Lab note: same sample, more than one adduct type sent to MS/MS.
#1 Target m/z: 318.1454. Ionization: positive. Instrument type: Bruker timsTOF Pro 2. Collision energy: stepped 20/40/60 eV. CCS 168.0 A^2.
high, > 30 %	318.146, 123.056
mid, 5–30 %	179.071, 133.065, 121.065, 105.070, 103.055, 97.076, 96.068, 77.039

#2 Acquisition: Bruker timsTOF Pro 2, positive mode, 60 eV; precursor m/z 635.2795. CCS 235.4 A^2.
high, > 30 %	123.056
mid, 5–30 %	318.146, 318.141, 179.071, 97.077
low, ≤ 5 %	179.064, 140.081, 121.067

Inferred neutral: 317.1381 from 318.1454 as [M+H]+; 317.1361 from 635.2795 as [2M+H]+
1. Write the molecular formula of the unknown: C16H19N3O4
2. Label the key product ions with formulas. from the [M+H]+ precursor, 179.071 C10H11O3+; 123.056 C6H7N2O+; 121.065 C8H9O+; 103.055 C8H7+; 97.076 C5H9N2+
3. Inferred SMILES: Cc1c(C(=O)NCCc2ccc(OCC(=O)O)cc2)cnn1C
